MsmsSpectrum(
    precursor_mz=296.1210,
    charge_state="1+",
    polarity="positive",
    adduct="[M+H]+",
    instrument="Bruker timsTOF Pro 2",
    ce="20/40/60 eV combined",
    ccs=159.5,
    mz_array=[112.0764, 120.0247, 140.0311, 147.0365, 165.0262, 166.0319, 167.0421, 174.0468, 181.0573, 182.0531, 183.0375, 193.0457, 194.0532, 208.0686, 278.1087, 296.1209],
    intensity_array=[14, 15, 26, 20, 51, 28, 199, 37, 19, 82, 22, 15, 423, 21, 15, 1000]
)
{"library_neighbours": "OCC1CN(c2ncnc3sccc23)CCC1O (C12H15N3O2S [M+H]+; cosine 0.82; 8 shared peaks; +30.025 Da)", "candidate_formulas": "C9H21N5O2S2 (+0.2 ppm), C14H15F2N3O2 (+1.7 ppm), C12H20F2NO3P (-3.9 ppm), C11H22ClN3O2S (+5.4 ppm); 28 CHNOPSFCl formulas within 10 ppm", "formula": "C14H15F2N3O2", "fragments": "194.0532 C9H6F2N3+, 182.0531 C8H6F2N3+, 174.0468 C9H5FN3+, 167.0421 C8H5F2N2+, 165.0262 C8H3F2N2+", "groups": "alcohol; benzene ring; piperidine; pyrimidine; aryl fluoride", "smiles": "OCC1CN(c2ncnc3c(F)c(F)ccc23)CCC1O", "name": "1-(7,8-difluoroquinazolin-4-yl)-3-(hydroxymethyl)piperidin-4-ol"}
